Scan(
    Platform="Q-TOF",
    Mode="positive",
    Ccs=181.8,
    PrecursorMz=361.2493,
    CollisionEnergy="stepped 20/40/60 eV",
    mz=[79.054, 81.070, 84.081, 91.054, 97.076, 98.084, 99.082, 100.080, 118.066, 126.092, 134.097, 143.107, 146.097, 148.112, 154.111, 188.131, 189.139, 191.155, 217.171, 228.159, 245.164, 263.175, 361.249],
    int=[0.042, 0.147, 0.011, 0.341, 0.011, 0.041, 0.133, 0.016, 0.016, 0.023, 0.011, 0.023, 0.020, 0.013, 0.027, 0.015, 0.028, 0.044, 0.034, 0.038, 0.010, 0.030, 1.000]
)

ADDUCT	[M+H]+
PRECURSOR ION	C21H33N2O3+
FORMULA	C21H32N2O3
RDBE	7
GROUPS	amide, tertiary amine, benzene ring
SMILES	CC(OCC1CCCCO1)C(=O)N1CCCN(Cc2ccccc2)CC1
